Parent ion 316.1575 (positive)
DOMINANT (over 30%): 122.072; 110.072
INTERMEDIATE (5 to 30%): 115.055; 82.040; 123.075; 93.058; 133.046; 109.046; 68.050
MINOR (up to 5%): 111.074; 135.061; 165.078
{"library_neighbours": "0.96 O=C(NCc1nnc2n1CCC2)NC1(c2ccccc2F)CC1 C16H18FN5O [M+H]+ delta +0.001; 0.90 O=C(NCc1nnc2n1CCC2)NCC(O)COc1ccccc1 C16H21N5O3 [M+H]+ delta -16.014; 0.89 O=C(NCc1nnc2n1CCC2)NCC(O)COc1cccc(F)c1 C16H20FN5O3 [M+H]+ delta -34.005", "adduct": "[M+H]+", "formula": "C16H18FN5O", "diagnostic_ions": "109.046 = fluorobenzyl", "rdbe": "10", "smiles": "O=C(NCc1nnc2n1CCC2)NC1(c2cccc(F)c2)CC1", "instrument": "Bruker timsTOF Pro 2", "collision_energy": "60 eV", "ccs": "172.2"}
